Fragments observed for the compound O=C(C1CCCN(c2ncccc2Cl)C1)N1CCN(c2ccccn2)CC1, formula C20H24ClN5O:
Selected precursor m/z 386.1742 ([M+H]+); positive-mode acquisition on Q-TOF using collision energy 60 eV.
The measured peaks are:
+++ (30-100%): 167.0378 / 195.0693 / 141.0222 / 130.0061
++ (5-30%): 111.9955 / 155.0378 / 153.0222 / 205.0530 / 121.0766 / 131.0611 / 223.0640 / 129.0221 / 187.0872
+ (0-5%): 166.0300 / 139.0070 / 147.0926 / 94.0653 / 119.0604 / 180.0448 / 169.0768
